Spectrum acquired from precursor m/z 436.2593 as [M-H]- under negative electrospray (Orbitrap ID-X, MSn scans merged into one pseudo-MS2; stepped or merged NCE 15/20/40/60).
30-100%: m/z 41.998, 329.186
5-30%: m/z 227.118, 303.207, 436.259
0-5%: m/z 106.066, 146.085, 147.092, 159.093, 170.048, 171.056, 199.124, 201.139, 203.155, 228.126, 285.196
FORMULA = C26H35N3O3
SMILES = Cc1ccc(NC(=O)Nc2cc(C3CC3C(=O)O)ccc2N(CC(C)C)CC(C)C)cc1
NAME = IDO-IN-4
